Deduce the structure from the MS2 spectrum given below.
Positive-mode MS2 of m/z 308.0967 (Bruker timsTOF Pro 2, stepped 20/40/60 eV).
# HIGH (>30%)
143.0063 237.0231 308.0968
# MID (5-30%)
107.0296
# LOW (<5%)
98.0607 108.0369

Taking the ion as [M+H]+, the neutral mass is 308.0967 - 1.0073 = 307.0894 Da.
My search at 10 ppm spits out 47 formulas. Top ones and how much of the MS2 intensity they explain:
C15H15ClFN3O +2.1 ppm, 100%
C14H15FN3O2P +2.7 ppm, 100%
C13H11F2N5O2 +4.4 ppm, 100%
C8H12ClF2N9 +7.2 ppm, 97%
The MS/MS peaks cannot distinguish C15H15ClFN3O from C13H11F2N5O2. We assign C15H15ClFN3O (+2.1 ppm error, RDBE 9).
Assigned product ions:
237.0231 C11H7ClFN2O+, loss of pyrrolidine (C4H9N)
143.0063 C7H5ClF+, loss of C8H11N3O
108.0369 C7H5F+, loss of C8H11ClN3O
107.0296 C7H4F+, loss of C8H12ClN3O
98.0607 C5H8NO+, loss of C10H8ClFN2
The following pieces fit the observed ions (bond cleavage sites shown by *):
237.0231 *C(=O)c1cnn(Cc2c(F)cccc2Cl)c1
143.0063 *Cc1c(F)cccc1Cl
108.0369 *Cc1c(*)cccc1F
107.0296 *Cc1c(*)cccc1F
Name: 1-[(2-chloro-6-fluorophenyl)methyl]-4-(pyrrolidine-1-carbonyl)-1H-pyrazole; Formula: C15H15ClFN3O; SMILES: O=C(c1cnn(Cc2c(F)cccc2Cl)c1)N1CCCC1
